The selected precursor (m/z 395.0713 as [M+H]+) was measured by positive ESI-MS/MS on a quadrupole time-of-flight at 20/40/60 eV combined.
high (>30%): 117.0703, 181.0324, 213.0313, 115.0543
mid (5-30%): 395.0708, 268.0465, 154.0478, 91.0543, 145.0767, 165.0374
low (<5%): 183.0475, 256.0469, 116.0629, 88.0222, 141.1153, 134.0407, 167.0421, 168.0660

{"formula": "C15H17F3N2O3S2", "name": "3-(2,3-dihydro-1H-indene-5-sulfonyl)-N-(2,2,2-trifluoroethyl)-1,3-thiazolidine-4-carboxamide", "smiles": "C1SCN(S(=O)(=O)c2ccc3c(c2)CCC3)C1C(=O)NCC(F)(F)F"}
